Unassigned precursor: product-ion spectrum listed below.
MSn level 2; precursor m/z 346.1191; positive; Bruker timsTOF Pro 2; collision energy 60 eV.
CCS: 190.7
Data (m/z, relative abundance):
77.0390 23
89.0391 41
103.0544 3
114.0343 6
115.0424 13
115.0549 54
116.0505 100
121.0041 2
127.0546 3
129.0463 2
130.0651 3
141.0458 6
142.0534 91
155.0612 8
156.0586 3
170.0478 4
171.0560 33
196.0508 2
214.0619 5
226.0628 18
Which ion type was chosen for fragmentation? [M+H]+
Enter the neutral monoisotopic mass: 345.1113
Calculated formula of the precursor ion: C20H16N3O3+
What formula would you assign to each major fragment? 226.0628 C12H8N3O2+; 171.0560 C10H7N2O+; 142.0534 C9H6N2+; 115.0549 C9H7+; 77.0390 C6H5+
m/z 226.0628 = C12H8N3O2+
Neutral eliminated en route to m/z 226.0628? C8H8O
Which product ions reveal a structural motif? 77.0390 = phenyl
Chemical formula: C20H15N3O3
Anyone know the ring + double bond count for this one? 15
functional_groups: carboxylic acid; amide; benzene ring; pyrazole; alkyne
Common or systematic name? 1-phenyl-5-[(3-phenylprop-2-yn-1-yl)carbamoyl]-1H-pyrazole-3-carboxylic acid
Deduced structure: O=C(O)c1cc(C(=O)NCC#Cc2ccccc2)n(-c2ccccc2)n1
